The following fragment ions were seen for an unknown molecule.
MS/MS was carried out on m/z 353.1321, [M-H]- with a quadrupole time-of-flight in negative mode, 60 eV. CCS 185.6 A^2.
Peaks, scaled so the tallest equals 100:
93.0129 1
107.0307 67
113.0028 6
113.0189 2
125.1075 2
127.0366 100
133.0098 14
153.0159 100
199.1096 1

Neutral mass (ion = [M-H]-): 353.1321 + 1.0073 = 354.1394 Da.
Formula: C17H20F2N2O4, +0.7 ppm, RDBE 8 (one of 76 candidates at 10 ppm).
My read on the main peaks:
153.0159 C8H3F2O-, loss of C9H16N2O3
133.0098 C8H2FO-, loss of C9H17FN2O3
127.0366 C7H5F2-, loss of C10H14N2O4
113.0028 C8HO-, loss of C9H18F2N2O3
107.0307 C7H4F-, loss of C10H15FN2O4
Likely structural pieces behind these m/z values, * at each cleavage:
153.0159 *C(=O)Cc1cc(F)ccc1F
127.0366 *Cc1cc(F)ccc1F
The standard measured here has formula C17H20F2N2O4 and structure C1OCCC1(C(=O)O)N1CCN(C(=O)Cc2cc(F)ccc2F)CC1.
